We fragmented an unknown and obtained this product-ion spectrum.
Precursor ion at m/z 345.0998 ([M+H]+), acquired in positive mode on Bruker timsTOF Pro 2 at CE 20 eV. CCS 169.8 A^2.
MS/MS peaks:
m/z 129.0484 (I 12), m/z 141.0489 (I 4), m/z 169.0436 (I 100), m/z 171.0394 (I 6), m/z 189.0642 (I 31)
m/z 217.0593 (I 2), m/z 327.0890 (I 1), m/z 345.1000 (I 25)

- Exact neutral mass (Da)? 344.0919
- Precursor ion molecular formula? C14H16F3N4OS+
- Major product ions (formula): 189.0642 C8H8F3N2+, 169.0436 C7H9N2OS+, 129.0484 C5H9N2S+
- What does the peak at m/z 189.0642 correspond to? C8H8F3N2+
- Mass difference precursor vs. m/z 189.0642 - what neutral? C6H8N2OS
- Formula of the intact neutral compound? C14H15F3N4OS
- double_bond_equivalents: 8
- Annotated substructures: amide, pyrazole, thiazole, trifluoromethyl
- Putative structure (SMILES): Cc1csc(N(C)C(=O)Cn2nc(C(F)(F)F)c3c2CCC3)n1
